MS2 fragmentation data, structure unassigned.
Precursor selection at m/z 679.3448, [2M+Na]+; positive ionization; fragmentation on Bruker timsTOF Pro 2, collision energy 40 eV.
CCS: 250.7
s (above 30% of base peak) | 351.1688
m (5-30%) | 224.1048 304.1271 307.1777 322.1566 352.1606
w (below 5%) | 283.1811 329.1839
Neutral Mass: 328.1787
Formula: C19H24N2O3
Rdbe: 9
Groups: carboxylic acid, amide, tertiary amine, benzene ring, pyrrolidine
Smiles: O=C(O)C1CCC(C(=O)N2CCCCc3ccccc32)N1C1CC1
